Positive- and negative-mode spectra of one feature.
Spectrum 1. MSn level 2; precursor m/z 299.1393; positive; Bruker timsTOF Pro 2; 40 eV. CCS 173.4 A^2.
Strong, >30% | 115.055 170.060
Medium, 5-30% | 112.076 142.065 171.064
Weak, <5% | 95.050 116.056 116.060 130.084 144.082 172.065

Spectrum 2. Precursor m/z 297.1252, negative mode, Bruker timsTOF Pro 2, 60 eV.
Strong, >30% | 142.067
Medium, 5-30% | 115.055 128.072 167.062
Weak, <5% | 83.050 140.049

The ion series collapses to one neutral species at 298.1320 from 299.1393 as [M+H]+; 298.1325 from 297.1252 as [M-H]-.
Formula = C17H18N2O3
Fragments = from the [M+H]+ precursor, 170.060 C11H8NO+; 142.065 C10H8N+; 112.076 C6H10NO+; 95.050 C6H7O+
Smiles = O=C(NC1CCCC1C(=O)O)c1ccc(-c2ccccc2)[nH]1
